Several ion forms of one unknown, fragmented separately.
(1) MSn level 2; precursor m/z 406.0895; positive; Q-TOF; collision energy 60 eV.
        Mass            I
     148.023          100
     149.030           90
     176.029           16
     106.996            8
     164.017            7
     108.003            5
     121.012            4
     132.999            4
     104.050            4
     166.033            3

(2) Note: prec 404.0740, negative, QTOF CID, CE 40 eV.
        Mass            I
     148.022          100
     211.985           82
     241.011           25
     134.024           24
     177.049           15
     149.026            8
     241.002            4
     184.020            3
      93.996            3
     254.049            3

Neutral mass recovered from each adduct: 405.0822 from 406.0895 as [M+H]+, 405.0813 from 404.0740 as [M-H]-.
- Which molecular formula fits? C18H19N3O4S2
- MS2 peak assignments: from the [M+H]+ precursor, 149.030 C8H7NS+; 148.023 C8H6NS+; 132.999 C7H3NS+; 104.050 C7H6N+
- SMILES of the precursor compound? COc1ccc(NC(=O)CN(C)S(=O)(=O)c2ccc3nc(C)sc3c2)cc1
